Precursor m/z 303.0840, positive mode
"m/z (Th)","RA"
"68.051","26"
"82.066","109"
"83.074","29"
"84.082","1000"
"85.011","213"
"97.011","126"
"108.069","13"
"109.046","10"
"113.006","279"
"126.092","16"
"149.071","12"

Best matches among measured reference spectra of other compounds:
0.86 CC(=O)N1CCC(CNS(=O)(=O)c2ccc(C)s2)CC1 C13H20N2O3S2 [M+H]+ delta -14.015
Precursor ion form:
[M+H]+
What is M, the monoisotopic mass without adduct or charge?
302.0759
Formula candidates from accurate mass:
C12H18N2O3S2 (+2.8 ppm), C8H14F3N4O3P (+3.8 ppm), C7H10F4N6O3 (+5.5 ppm), C12H11ClN8 (-9.3 ppm); 57 CHNOPSFCl formulas within 10 ppm
Composition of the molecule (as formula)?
C12H18N2O3S2
Determine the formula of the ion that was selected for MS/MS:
C12H19N2O3S2+
Fragment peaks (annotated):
97.011 C5H5S+; 85.011 C4H5S+; 84.082 C5H10N+; 82.066 C5H8N+
Proposed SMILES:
C(C)(=O)N1CCC(NS(=O)(=O)c2ccc(C)s2)CC1
Proper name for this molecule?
N-(1-acetylpiperidin-4-yl)-5-methylthiophene-2-sulfonamide
Instrument:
Bruker timsTOF Pro 2
Collision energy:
60 eV
CCS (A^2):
165.5
